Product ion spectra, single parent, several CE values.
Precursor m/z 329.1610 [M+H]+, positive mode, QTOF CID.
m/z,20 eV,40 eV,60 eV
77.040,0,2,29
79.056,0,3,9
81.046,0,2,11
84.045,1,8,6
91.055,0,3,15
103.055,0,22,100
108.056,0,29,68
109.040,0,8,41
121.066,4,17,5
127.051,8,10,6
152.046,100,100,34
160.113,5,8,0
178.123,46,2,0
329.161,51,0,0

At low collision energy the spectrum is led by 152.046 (C6H6N3O2+); at high energy, 103.055 (C8H7+) takes over.
1. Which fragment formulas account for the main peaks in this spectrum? 178.123 C11H16NO+; 152.046 C6H6N3O2+; 121.066 C8H9O+; 109.040 C5H5N2O+; 108.056 C5H6N3+; 103.055 C8H7+; 91.055 C7H7+; 81.046 C4H5N2+
2. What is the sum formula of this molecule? C17H20N4O3
3. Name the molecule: N-(2-methoxypyrimidin-4-yl)-2-methyl-6-phenylmorpholine-4-carboxamide
4. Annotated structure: O1C(C)CN(C(=O)Nc2ccnc(OC)n2)CC1c1ccccc1
